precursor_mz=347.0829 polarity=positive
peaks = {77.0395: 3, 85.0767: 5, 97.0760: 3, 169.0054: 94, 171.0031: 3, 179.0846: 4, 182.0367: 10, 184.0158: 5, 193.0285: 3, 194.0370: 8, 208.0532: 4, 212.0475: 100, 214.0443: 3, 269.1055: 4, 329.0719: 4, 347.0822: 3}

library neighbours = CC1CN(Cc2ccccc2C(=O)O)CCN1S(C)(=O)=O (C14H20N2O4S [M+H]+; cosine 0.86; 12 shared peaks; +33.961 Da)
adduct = [M+H]+
candidate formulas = C14H19ClN2O4S (+0.6 ppm), C13H17ClFN4O2P (-1.6 ppm), C16H20Cl2O4 (+5.1 ppm), C20H14N2O2S (-5.7 ppm), C12H18ClF3N2O2S (+7.7 ppm); 114 CHNOPSFCl formulas within 10 ppm
formula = C14H19ClN2O4S
fragments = 212.0475 C10H11ClNO2+, 182.0367 C9H9ClNO+, 169.0054 C8H6ClO2+
smiles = CC1CN(Cc2c(Cl)cccc2C(=O)O)CCN1S(C)(=O)=O
name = 3-chloro-2-{[(3R)-4-methanesulfonyl-3-methylpiperazin-1-yl]methyl}benzoic acid
instrument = Bruker timsTOF Pro 2
collision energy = 40 eV
ccs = 172.8
